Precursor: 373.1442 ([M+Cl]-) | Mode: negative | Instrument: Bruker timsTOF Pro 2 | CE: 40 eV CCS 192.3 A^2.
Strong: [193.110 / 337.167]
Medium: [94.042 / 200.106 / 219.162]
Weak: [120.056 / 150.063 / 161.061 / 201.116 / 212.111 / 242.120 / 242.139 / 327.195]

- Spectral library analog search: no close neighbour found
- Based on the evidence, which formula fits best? C19H22N4O2
- Predicted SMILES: O=C(NC1CCOCC1Nc1ccncn1)C1Cc2ccccc2C1
